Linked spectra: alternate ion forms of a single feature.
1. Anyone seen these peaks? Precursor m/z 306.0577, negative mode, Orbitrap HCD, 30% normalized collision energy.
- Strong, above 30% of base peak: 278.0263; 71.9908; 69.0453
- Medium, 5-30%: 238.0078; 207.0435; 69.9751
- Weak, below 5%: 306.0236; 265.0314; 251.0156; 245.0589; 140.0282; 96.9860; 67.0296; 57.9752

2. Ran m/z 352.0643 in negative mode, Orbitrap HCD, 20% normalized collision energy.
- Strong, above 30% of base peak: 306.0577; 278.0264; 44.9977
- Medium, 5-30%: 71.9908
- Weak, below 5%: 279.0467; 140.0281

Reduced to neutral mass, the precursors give 307.0650 from 306.0577 as [M-H]-; 307.0661 from 352.0643 as [M+HCOO]-.
Composition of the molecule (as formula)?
C13H14ClN5S
Which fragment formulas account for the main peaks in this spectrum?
from the [M+HCOO]- precursor, 306.0577 C13H13ClN5S-, 279.0467 C12H12ClN4S-, 278.0264 C11H9ClN5S-, 71.9908 C2H2NS-
What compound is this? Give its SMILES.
CCn1c(CNc2ccc(Cl)cc2)nnc1SCC#N
